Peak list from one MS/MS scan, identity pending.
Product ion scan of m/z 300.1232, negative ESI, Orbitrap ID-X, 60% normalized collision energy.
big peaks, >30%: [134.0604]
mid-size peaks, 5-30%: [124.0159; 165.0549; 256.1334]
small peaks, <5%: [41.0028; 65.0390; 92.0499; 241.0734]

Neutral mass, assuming [M-H]-: 300.1232 + 1.0073 = 301.1305 Da.
5 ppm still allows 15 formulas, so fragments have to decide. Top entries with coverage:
C11H20N5O3P +0.3 ppm, 93%
C10H16FN7O3 +2.0 ppm, 93%
C17H19NO4 -3.1 ppm, 100%
Best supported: C17H19NO4, mass error -3.1 ppm, RDBE 9.
Which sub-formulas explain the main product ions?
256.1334 C16H18NO2-, loss of carbon dioxide (CO2)
165.0549 C9H9O3-, loss of C8H9NO
134.0604 C8H8NO-, loss of C9H10O3
92.0499 C6H6N-, loss of C11H12O4
41.0028 C2HO-, loss of C15H17NO3
Observed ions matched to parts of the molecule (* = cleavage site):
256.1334 *C1C2CCC(C2)C1C(=O)Nc1cccc(C(C)=O)c1
165.0549 *C(=O)C1C2CCC(C2)C1C(=O)O
134.0604 *Nc1cccc(C(C)=O)c1
92.0499 *Nc1cccc(*)c1
The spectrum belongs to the C17H19NO4 compound CC(=O)c1cccc(NC(=O)C2C3CCC(C3)C2C(=O)O)c1.
Other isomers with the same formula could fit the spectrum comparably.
